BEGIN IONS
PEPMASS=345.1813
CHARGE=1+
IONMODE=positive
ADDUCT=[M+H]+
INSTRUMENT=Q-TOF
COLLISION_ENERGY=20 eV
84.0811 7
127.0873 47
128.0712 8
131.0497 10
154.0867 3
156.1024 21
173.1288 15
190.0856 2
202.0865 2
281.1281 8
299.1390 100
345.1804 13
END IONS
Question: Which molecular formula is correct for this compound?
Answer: C19H24N2O4
Question: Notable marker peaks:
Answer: 84.0811 = tetrahydropyridinium (piperidine type)
Question: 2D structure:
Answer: CCOC(=O)N1CCC(NC(=O)CCc2cc3ccccc3o2)CC1
